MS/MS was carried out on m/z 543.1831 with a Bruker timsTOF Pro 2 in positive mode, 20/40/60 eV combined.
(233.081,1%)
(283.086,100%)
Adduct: [2M+Na]+
Neutral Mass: 260.0961
Formula: C14H13FN2O2
Rdbe: 9
